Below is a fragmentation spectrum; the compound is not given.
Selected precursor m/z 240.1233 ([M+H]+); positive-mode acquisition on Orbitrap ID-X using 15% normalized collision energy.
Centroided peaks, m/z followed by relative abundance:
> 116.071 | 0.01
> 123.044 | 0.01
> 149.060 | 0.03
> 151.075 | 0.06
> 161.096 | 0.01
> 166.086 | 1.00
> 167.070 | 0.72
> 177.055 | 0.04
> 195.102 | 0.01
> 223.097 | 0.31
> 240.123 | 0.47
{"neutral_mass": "239.1158", "precursor_ion": "C12H18NO4+", "fragments": "223.097 C12H15O4+, 167.070 C9H11O3+, 166.086 C9H12NO2+", "neutral_losses": "H3N (ammonia) to 223.097, C3H6O2 (C3H6O2 (methyl acetate or propionic acid)) to 166.086", "formula": "C12H17NO4", "rdbe": "5", "class": "Benzene and substituted derivatives / Phenethylamines", "groups": "ester, phenol, primary amine, benzene ring", "name": "Methyldopate", "smiles": "CCOC(=O)C(C)(N)Cc1ccc(O)c(O)c1"}
